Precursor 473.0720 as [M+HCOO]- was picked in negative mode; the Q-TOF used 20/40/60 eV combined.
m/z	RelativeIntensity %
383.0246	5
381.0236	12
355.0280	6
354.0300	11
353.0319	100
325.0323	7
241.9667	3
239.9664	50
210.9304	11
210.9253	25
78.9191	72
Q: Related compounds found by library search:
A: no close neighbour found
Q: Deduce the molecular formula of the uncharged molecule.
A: C21H21BrN2O3
Q: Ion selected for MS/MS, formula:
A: C22H22BrN2O5-
Q: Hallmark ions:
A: 78.9191 = bromide
Q: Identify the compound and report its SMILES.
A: Brc1cc(C#N)cc(OCC)c1OCC(=O)NCC1(c2ccccc2)CC1
Q: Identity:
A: 2-(2-bromo-4-cyano-6-ethoxyphenoxy)-N-[(1-phenylcyclopropyl)methyl]acetamide
